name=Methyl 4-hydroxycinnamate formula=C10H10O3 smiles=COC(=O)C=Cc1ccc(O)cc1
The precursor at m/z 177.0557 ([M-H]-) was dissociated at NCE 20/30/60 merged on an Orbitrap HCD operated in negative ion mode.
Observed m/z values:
m/z                       relative abundance [%]    Annotation
117.0341                  100.0                     C8H5O-
177.0554                  91.8                      C10H9O3-
145.0292                  41.9                      C9H5O2-
118.0421                  24.6                      C8H6O-
121.0292                  10.8
162.0320                  6.7                       C9H6O3-
133.0292                  3.6                       C8H5O2-
123.0446                  2.9
